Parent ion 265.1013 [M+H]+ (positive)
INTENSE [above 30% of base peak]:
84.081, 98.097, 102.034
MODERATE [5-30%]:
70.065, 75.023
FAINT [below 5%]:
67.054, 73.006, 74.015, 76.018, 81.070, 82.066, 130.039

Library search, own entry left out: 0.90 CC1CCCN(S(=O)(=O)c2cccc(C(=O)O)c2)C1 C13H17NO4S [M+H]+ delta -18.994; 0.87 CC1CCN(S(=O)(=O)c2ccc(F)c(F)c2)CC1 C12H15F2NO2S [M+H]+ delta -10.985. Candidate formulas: C13H13F5 (+1.1 ppm), C7H15F3N2O5 (+2.7 ppm), C13H16N2O2S (+2.9 ppm), C8H17ClN6S (+6.2 ppm); 25 CHNOPSFCl formulas within 10 ppm. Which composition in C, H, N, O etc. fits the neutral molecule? C13H16N2O2S. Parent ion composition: C13H17N2O2S+. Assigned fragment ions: 102.034 C7H4N+; 98.097 C6H12N+; 84.081 C5H10N+; 75.023 C6H3+; 70.065 C4H8N+. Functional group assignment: nitrile, sulfonamide, benzene ring, piperidine. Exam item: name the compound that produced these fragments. 3-[(3-methylpiperidin-1-yl)sulfonyl]benzonitrile. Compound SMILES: c1cc(C#N)cc(S(=O)(=O)N2CCCC(C)C2)c1. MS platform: Bruker timsTOF Pro 2. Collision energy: 60 eV. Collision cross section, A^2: 159.7.
